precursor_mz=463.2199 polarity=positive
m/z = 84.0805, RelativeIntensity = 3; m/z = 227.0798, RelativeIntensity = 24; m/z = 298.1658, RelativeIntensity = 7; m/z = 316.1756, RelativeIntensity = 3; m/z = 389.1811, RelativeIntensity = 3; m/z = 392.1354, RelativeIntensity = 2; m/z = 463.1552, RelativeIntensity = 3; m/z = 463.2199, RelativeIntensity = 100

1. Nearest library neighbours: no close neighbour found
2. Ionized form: [M+Na]+
3. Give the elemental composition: C25H32N2O5
4. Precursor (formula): C25H32N2NaO5+
5. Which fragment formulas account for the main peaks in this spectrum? 227.0798 C11H12N2NaO2+
6. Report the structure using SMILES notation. COc1cccc(OCC(=O)Nc2ccc3c(c2)N(CCC(C)C)C(=O)C(C)(C)CO3)c1
7. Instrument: Orbitrap ID-X
8. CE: NCE 20/45/60 merged
